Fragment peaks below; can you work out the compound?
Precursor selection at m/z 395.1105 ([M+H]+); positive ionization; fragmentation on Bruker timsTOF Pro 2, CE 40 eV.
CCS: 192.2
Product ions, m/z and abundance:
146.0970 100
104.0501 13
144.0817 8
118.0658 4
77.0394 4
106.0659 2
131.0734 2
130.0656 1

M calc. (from [M+H]+): 395.1105 - 1.0073 = 394.1032 Da
Formula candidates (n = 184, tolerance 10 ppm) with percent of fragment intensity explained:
C19H18N6S2 -0.5 ppm, 100%
C24H12F2N4 +0.6 ppm, 100%
C14H10F4N10 +1.6 ppm, 100%
C18H22N2O4S2 +2.9 ppm, 100%
Fragment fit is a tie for C18H22N2O4S2 and C19H18N6S2. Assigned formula C18H22N2O4S2 (+2.9 ppm, RDBE 9).
Which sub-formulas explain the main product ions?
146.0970 C10H12N+, loss of C8H11NO4S2
144.0817 C10H10N+, loss of C8H13NO4S2
118.0658 C8H8N+, loss of C10H15NO4S2
104.0501 C7H6N+, loss of C11H17NO4S2
77.0394 C6H5+, loss of C12H18N2O4S2; phenyl
Possible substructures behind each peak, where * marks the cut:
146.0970 *C1CCN(c2ccccc2)C1
144.0817 *C1CCN(c2ccccc2)C1
77.0394 *c1ccccc1
Name: N-(2,4-dimethanesulfonylphenyl)-1-phenylpyrrolidin-3-amine; Formula: C18H22N2O4S2; SMILES: CS(=O)(=O)c1ccc(NC2CCN(c3ccccc3)C2)c(S(C)(=O)=O)c1
